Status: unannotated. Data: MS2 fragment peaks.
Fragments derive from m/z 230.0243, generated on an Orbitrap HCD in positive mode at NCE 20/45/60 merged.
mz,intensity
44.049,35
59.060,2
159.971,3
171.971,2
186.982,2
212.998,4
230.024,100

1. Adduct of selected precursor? [M+H]+
2. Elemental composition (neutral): C9H9Cl2N3
3. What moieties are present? aniline nitrogen; guanidine; benzene ring; aryl chloride
4. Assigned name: clonidine
5. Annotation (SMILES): c1ccc(Cl)c(NC2=NCCN2)c1Cl
